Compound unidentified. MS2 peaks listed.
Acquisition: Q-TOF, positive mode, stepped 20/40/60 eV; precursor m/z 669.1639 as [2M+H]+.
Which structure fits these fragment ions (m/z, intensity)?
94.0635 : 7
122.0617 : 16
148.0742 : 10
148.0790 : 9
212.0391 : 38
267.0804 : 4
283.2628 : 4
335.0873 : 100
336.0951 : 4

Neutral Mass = 334.0799
Precursor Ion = C26H33F4N4O8S2+
Formula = C13H16F2N2O4S
Rdbe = 6
Groups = amide; sulfonamide; benzene ring
Smiles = CC(=O)N(C)c1ccc(S(=O)(=O)N2CC(OC(F)F)C2)cc1
